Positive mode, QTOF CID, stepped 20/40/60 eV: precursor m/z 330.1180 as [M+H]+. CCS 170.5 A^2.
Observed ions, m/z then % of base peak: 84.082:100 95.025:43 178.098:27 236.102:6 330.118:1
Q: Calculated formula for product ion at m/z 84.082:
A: C5H10N+
Q: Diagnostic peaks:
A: 84.082 = tetrahydropyridinium (piperidine type)
Q: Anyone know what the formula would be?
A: C13H14F3N5O2
Q: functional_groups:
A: amide, piperidine, pyrazole, trifluoromethyl
Q: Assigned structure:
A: O=C(c1cn[nH]c1)N1CCCCC1c1nnc(CC(F)(F)F)o1
